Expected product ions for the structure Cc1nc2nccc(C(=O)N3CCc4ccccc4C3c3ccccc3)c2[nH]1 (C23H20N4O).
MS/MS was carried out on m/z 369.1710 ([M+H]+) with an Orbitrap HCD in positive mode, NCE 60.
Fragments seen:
# Peak m/z	I(rel)
91.0540	10.1
105.0445	9.3
115.0541	26.9
132.0556	29.3
133.0634	2.8
150.0662	100.0
159.0666	3.0
160.0620	2.2
178.0779	17.0
193.1016	2.5
